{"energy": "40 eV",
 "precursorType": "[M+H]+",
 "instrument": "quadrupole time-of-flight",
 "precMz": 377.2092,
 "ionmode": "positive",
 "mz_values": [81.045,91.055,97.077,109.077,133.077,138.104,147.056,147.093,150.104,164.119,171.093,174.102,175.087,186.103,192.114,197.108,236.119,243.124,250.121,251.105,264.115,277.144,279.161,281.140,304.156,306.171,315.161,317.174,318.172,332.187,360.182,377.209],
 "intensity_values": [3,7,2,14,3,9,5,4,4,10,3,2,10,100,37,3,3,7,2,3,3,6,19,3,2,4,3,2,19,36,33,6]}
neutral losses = H3N (ammonia) to 360.182; CH3NO (formamide (or NH3 + CO)) to 332.187
formula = C21H24N6O
smiles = N(c1ccnc(Cc2ccccc2)n1)C1CCC(=O)NC1c1cnn(CC)c1
